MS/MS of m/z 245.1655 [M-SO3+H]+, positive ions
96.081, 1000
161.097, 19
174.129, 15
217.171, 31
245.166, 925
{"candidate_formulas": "C15H17F5O2 (+0.5 ppm), C15H20N2O4S (+2.0 ppm), C10H18ClF5N4 (+3.2 ppm), C7H16F4N6O4 (-5.8 ppm), C12H22Cl2N4O2 (+9.4 ppm); 61 CHNOPSFCl formulas within 10 ppm", "formula": "C15H20N2O4S", "precursor_ion": "C15H21N2O+", "fragments": "96.081 C6H10N+", "smiles": "Cc1ccc(S(=O)(=O)N2CCOCC2C2CC2)cc1C(N)=O", "instrument": "Bruker timsTOF Pro 2", "collision_energy": "20 eV", "ccs": "162.2"}
